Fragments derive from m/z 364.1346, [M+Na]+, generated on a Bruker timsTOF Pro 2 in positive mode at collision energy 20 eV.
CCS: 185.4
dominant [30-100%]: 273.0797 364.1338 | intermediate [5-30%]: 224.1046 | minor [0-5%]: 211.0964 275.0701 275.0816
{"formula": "C20H23NO2S", "fragments": "273.0797 C13H16NNaO2S+; 224.1046 C13H15NNaO+; 211.0964 C12H14NNaO+", "smiles": "O=C(NCCS(=O)Cc1ccccc1)C1(c2ccccc2)CCC1"}
